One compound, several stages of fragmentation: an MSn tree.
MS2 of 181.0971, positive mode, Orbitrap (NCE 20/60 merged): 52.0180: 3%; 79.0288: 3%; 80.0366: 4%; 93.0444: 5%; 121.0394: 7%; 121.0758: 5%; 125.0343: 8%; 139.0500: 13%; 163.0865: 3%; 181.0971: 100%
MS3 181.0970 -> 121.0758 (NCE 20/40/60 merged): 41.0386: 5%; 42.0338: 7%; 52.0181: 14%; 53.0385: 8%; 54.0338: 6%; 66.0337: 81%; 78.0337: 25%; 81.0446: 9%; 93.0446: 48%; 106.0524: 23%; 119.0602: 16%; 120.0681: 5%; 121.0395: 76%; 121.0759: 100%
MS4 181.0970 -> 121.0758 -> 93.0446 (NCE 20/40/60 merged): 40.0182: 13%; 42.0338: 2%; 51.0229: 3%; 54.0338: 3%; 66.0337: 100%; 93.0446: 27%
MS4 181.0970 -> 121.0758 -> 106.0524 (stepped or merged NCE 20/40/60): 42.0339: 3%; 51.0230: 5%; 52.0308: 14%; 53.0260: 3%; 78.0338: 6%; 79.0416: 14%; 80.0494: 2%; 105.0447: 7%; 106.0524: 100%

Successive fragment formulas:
C9H13N2O2+ -(C2H4O2)-> C7H9N2+ -(C2H4)-> C5H5N2+
C9H13N2O2+ -(C2H4O2)-> C7H9N2+ -(CH3)-> C6H6N2+
{"adduct": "[M+H]+", "formula": "C9H12N2O2", "smiles": "C(=O)(O)c1cn2c(n1)CCC(C)C2"}
